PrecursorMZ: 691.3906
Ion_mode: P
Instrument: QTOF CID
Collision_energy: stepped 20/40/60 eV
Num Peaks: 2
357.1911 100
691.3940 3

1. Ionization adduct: [2M+Na]+
2. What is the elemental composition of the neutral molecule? C17H26N4O3
